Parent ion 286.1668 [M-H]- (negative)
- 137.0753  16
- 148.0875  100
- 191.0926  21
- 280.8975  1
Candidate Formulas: C15H29NS2 (-0.2 ppm), C15H21N5O (-1.9 ppm), C14H25NO5 (+2.8 ppm); 10 CHNOPSFCl formulas within 10 ppm
Formula: C15H21N5O
Groups: amide; piperidine
Smiles: Cc1nc(C2CCCCN2C(=O)c2ccc(C)n2C)n[nH]1
Instrument: Bruker timsTOF Pro 2
Collision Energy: 40 eV
Ccs: 172.7
